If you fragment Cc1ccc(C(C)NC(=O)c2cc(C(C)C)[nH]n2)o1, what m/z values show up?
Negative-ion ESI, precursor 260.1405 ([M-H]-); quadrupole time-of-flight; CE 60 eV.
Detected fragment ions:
peak(94.0536, 545);
peak(93.0458, 1000);
peak(90.0340, 154);
peak(81.0449, 180);
peak(65.0166, 599)
